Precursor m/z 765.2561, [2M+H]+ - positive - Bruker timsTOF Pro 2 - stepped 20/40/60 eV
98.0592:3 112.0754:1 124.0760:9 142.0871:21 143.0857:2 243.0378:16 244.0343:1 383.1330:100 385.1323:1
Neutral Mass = 382.1253
Formula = C17H17F3N4O3
Fragments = 383.1330 C17H18F3N4O3+, 243.0378 C10H6F3N2O2+, 124.0760 C7H10NO+, 98.0592 C5H8NO+
Smiles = O=C(c1ccc2[nH]c(=O)n(CC(F)(F)F)c2c1)N1CC(N2CCCC2=O)C1
